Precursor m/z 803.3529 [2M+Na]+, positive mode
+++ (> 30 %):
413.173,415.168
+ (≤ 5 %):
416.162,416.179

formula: C20H27ClN4O2
instrument: Bruker timsTOF Pro 2
collision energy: 40 eV
ccs: 267.7
